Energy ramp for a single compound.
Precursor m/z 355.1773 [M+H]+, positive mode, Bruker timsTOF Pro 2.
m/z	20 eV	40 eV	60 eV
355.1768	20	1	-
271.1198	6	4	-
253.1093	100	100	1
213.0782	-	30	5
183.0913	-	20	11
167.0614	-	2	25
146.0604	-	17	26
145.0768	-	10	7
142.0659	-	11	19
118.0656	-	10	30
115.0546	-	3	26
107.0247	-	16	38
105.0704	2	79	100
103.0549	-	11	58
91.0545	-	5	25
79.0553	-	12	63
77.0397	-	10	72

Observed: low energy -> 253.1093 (C14H13N4O+) base peak; high energy -> 105.0704 (C8H9+) base peak.
{"fragments": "253.1093 C14H13N4O+; 146.0604 C9H8NO+; 142.0659 C10H8N+; 118.0656 C8H8N+; 115.0546 C9H7+; 105.0704 C8H9+; 103.0549 C8H7+; 91.0545 C7H7+", "formula": "C19H22N4O3", "smiles": "Cc1noc2ncnc(NCc3cccc(COC4CCOCC4)c3)c12"}
